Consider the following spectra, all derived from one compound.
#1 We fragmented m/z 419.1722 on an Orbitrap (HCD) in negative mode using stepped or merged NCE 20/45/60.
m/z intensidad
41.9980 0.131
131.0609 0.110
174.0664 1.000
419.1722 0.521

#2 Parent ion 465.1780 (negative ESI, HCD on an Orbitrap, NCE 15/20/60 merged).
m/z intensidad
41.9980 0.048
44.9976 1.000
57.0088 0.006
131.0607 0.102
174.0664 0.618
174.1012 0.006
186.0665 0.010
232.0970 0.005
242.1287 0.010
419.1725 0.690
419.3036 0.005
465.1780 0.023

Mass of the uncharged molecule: 420.1795 from 419.1722 as [M-H]-, 420.1798 from 465.1780 as [M+HCOO]-.
FORMULA: C23H24N4O4
FRAGMENTS: from the [M-H]- precursor, 174.0664 C9H8N3O-; 131.0609 C8H7N2-; 41.9980 CNO-
NAME: N-[(2H-1,3-BENZODIOXOL-5-YL)METHYL]-1-[3-(2-METHYLPHENYL)-1,2,4-OXADIAZOL-5-YL]PIPERIDINE-4-CARBOXAMIDE
SMILES: Cc1ccccc1-c1noc(N2CCC(C(=O)NCc3ccc4c(c3)OCO4)CC2)n1
